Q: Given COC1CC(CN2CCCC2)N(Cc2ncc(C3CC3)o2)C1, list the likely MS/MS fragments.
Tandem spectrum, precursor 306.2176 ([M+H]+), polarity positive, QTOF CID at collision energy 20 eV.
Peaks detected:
0-5%: m/z 128.1075 [C7H14NO+] 197.1654 [C11H21N2O+]
5-30%: m/z 122.0605 [C7H8NO+] 203.1185 [C12H15N2O+]
30-100%: m/z 235.1447 [C13H19N2O2+] 306.2182 [C17H28N3O2+]
